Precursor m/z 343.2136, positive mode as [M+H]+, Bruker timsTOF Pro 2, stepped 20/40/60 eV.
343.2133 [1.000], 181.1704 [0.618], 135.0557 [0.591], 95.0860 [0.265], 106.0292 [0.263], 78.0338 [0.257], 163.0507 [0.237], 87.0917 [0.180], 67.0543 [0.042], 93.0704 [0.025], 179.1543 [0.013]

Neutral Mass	342.2056
Formula	C19H26N4O2
Smiles	C12CCC(C1)CC2N1CCN(C(=O)CNC(=O)c2ccccn2)CC1
